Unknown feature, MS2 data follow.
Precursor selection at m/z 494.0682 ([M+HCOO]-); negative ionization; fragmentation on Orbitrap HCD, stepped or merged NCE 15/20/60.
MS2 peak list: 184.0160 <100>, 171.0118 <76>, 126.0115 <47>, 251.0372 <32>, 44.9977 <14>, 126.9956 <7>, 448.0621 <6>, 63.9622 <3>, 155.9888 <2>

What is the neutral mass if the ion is [M+HCOO]-? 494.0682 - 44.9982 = 449.0700 Da.
Of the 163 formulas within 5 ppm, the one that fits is C21H20ClNO6S (0.0 ppm, RDBE 12).
Key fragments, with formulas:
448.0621 C21H19ClNO6S-, loss of formic acid from the adduct (CH2O2)
171.0118 C7H7O3S-, loss of C15H14ClNO5
126.9956 C6H4ClO-, loss of C16H17NO7S
63.9622 O2S-, loss of C22H21ClNO6
Fragment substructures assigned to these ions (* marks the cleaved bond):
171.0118 *S(=O)(=O)c1ccc(OC)cc1
126.9956 *Oc1ccc(Cl)cc1
Match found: C21H20ClNO6S / COc1ccc(S(=O)(=O)C(CNC(=O)COc2ccc(Cl)cc2)c2ccco2)cc1
